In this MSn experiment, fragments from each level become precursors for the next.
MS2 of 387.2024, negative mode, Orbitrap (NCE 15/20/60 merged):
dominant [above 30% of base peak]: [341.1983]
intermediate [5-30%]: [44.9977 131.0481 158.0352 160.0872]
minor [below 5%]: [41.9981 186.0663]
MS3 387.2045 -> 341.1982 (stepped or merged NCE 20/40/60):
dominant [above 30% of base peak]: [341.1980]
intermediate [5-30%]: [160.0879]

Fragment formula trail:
C20H27N4O4- -(CH2O2)-> C19H25N4O2-
Q: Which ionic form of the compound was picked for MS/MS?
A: [M+HCOO]-
Q: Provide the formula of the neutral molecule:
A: C19H26N4O2
Q: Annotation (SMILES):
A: CCn1ncc2ccc(NC(=O)N3CCCC3C3CCOCC3)cc21
